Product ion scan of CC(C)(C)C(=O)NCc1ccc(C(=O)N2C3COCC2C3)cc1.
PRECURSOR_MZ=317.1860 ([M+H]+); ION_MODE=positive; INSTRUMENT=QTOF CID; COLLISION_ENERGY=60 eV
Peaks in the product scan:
<peaks>
#1 77.039 | 0.42 [C6H5+]
#2 79.055 | 0.22 [C6H7+]
#3 89.039 | 1.00 [C7H5+]
#4 91.054 | 0.40 [C7H7+]
#5 103.054 | 0.24 [C8H7+]
#6 104.050 | 0.10 [C7H6N+]
#7 104.062 | 0.13
#8 105.034 | 0.27 [C7H5O+]
#9 105.058 | 0.13 [C7H7N+]
#10 105.070 | 0.73
#11 106.065 | 0.80 [C7H8N+]
#12 107.050 | 0.08 [C7H7O+]
#13 115.055 | 0.07
#14 116.050 | 0.62 [C8H6N+]
#15 118.042 | 0.20 [C8H6O+]
#16 130.066 | 0.36 [C9H8N+]
#17 132.045 | 0.08 [C8H6NO+]
#18 133.053 | 0.21 [C8H7NO+]
#19 134.060 | 0.24 [C8H8NO+]
#20 218.118 | 0.10 [C13H16NO2+]
</peaks>
CCS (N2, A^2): 185.4
